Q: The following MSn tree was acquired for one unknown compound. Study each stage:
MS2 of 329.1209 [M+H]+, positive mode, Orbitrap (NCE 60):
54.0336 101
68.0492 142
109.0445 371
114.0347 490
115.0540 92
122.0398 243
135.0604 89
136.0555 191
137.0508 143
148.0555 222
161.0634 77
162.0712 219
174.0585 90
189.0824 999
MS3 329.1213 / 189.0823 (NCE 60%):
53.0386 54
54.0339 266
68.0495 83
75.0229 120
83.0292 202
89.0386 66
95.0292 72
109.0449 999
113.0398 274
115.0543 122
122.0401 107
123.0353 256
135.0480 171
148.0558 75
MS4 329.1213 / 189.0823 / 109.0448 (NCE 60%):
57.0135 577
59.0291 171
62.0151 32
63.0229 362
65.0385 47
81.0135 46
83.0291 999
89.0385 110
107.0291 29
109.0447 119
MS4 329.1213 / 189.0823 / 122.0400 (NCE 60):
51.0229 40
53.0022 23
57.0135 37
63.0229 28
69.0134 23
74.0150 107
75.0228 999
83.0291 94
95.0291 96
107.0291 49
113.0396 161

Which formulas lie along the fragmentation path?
C17H15F2N4O+, minus C6H5FN2O gives C11H10FN2+
formula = C17H14F2N4O
smiles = O=C(NCCc1ccn(-c2ccc(F)cc2)n1)c1ccc(F)cn1
